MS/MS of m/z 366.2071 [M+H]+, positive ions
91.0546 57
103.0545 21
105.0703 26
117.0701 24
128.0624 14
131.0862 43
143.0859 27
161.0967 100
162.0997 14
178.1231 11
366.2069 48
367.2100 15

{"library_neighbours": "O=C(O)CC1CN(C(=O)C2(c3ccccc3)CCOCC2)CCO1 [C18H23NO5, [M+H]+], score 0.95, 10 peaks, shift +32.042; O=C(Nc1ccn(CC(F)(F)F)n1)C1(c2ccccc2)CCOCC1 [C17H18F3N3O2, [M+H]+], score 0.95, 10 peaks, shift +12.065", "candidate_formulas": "C23H27NO3 (+2.0 ppm), C13H28FN7O2S (-3.0 ppm), C15H32ClN5OS (-4.9 ppm), C18H36ClNS2 (+5.6 ppm), C15H28FN3O6 (+9.9 ppm); 40 CHNOPSFCl formulas within 10 ppm", "formula": "C23H27NO3", "smiles": "O1C(C)CN(C(=O)C2(c3ccccc3)CCOCC2)CC1c1ccccc1", "instrument": "Bruker timsTOF Pro 2", "collision_energy": "20/40/60 eV combined", "ccs": "183.6"}
